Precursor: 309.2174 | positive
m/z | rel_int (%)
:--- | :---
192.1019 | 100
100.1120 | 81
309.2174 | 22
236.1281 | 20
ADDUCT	[M+H]+
NEUTRAL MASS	308.2100
FORMULA	C17H28N2O3
PRECURSOR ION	C17H29N2O3+
FRAGMENTS	236.1281 C13H18NO3+, 192.1019 C11H14NO2+, 100.1120 C6H14N+
CLASS	Benzene and substituted derivatives / Benzoic acids and derivatives
NAME	Oxybuprocaine
SMILES	CCCCOc1cc(C(=O)OCCN(CC)CC)ccc1N
INSTRUMENT	Orbitrap ID-X
COLLISION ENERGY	20% (normalized)
